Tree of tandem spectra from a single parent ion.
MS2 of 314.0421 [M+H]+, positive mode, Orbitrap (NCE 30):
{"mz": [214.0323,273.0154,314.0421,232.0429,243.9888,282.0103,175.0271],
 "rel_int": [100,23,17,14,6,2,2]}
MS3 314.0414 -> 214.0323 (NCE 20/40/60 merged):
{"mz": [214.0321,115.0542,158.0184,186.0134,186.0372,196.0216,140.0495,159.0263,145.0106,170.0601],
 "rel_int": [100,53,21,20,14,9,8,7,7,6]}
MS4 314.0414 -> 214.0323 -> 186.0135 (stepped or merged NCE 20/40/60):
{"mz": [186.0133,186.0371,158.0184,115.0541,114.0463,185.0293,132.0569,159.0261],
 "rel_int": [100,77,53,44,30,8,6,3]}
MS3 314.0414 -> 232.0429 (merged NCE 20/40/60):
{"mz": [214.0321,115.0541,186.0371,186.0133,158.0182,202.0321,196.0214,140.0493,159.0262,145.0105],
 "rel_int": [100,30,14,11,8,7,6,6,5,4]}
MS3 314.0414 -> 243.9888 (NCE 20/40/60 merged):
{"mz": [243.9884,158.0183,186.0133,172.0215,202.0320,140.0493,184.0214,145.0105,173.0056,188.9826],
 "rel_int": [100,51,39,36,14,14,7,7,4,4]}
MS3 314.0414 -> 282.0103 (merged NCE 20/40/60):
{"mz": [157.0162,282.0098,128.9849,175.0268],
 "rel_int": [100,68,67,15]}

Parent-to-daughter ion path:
C15H12N3OS2+ -(C3H6N2)-> C12H6NOS2+
Formula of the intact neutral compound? C15H11N3OS2
Give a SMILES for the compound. c1(=O)c2c(-c3ccccc3)csc2nc2n1N=C(C)CS2
